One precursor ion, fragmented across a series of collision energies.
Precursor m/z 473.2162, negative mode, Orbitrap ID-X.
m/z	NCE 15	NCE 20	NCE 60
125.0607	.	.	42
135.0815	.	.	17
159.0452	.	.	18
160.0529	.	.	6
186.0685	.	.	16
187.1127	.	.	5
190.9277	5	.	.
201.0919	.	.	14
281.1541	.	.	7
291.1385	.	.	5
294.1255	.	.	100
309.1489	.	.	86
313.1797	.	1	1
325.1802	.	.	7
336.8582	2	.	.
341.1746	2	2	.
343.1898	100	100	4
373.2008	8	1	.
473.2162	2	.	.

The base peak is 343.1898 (C21H27O4-) when the collision energy is low and 294.1255 (C19H18O3-) when it is high.
- Adduct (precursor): [M-H]-
- Give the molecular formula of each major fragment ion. 343.1898 C21H27O4-, 309.1489 C20H21O3-, 294.1255 C19H18O3-, 201.0919 C13H13O2-, 186.0685 C12H10O2-, 159.0452 C10H7O2-, 135.0815 C9H11O-, 125.0607 C7H9O2-
- What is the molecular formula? C26H34O8
- Proposed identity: Methylprednisolone hemisuccinate
- Give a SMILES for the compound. CC1CC2C(C(O)CC3(C)C2CCC3(O)C(=O)COC(=O)CCC(=O)O)C2(C)C=CC(=O)C=C12
